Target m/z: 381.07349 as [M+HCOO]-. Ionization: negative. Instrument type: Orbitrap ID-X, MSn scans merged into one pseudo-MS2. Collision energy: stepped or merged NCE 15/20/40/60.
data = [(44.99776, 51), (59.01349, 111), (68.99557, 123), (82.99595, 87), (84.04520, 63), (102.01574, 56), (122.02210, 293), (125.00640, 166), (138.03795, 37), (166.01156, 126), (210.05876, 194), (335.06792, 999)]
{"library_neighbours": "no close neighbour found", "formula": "C13H15F3N2O3S", "fragments": "335.06792 C13H14F3N2O3S-, 138.03795 C7H8NS-, 125.00640 C6H5OS-, 122.02210 C4H3F3N-, 102.01574 C4H2F2N-, 84.04520 C4H6NO-, 82.99595 C4H3S-, 68.99557 CF3-", "rdbe": "6", "groups": "amide; morpholine; thiophene; trifluoromethyl", "smiles": "O=C(CC(=O)N1CCOC(c2cccs2)C1)NCC(F)(F)F", "name": "3-oxo-3-[2-(thiophen-2-yl)morpholin-4-yl]-N-(2,2,2-trifluoroethyl)propanamide"}
